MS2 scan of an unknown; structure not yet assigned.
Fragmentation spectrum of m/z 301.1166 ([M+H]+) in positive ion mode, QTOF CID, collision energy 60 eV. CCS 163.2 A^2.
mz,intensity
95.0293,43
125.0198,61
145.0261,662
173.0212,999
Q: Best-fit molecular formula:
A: C14H15F3N2O2
Q: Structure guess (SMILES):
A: CC1C(=O)NCCCN1C(=O)c1cccc(C(F)F)c1F
